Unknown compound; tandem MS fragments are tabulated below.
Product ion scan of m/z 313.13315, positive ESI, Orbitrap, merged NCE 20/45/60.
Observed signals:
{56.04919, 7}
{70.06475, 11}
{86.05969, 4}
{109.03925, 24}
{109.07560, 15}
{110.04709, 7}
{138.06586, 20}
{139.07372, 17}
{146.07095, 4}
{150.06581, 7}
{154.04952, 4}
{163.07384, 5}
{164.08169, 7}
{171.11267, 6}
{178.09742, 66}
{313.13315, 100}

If [M+H]+ is correct, the neutral compound is 313.13315 - 1.0073 = 312.1259 Da.
5 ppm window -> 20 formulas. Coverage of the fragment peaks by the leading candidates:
C11H14F2N8O 0.0 ppm, 95%
C13H20N4O3S +0.8 ppm, 100%
C13H18ClFN6 -2.2 ppm, 81%
C8H21ClN8OS +3.6 ppm, 69%
C8H15F3N8O2 -3.6 ppm, 89%
Scoring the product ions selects C13H20N4O3S (mass error +0.8 ppm, RDBE 6).
Annotated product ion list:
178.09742 C9H12N3O+, loss of C4H9NO2S
164.08169 C8H10N3O+, loss of C5H11NO2S
150.06581 C7H8N3O+, loss of C6H13NO2S
139.07372 C6H9N3O+, loss of C7H12NO2S
138.06586 C6H8N3O+, loss of C7H13NO2S
109.03925 C5H5N2O+, loss of C8H16N2O2S
70.06475 C4H8N+, loss of C9H13N3O3S; pyrrolinium (proline/pyrrolidine immonium)
Here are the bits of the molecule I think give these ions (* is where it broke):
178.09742 *C1CCN(c2nccc(OC)n2)C1
109.03925 *c1nccc(OC)n1
70.06475 *C1CCN(*)C1
Formula C13H20N4O3S - structure COc1ccnc(N2CCC(N(C)S(=O)(=O)C3CC3)C2)n1.
